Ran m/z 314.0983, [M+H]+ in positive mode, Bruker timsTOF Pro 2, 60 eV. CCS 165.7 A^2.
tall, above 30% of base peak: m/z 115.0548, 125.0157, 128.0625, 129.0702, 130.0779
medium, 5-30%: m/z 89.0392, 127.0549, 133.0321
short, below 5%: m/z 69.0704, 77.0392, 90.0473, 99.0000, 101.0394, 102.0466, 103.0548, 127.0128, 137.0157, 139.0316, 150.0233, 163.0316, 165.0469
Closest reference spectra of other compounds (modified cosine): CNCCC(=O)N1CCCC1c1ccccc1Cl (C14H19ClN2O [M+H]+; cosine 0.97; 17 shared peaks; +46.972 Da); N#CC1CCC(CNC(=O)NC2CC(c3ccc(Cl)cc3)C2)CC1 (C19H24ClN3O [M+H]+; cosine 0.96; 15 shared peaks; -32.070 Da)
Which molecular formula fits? C15H20ClNO2S
Which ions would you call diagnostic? 125.0157 = chlorobenzyl; 77.0392 = phenyl
SMILES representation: O=S1(=O)CCC(CN2CCCC2c2ccccc2Cl)C1
